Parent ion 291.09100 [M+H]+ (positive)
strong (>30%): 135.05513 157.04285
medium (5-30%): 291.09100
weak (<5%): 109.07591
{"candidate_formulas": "C13H14N4O2S (-0.1 ppm), C8H15ClN8S (+2.9 ppm), C10H12F2N4O4 (+3.7 ppm); 25 CHNOPSFCl formulas within 5 ppm", "formula": "C13H14N4O2S", "smiles": "O=C(NCc1cccnc1)Nc1nc2c(s1)COCC2", "instrument": "Orbitrap ID-X", "collision_energy": "NCE 20%"}
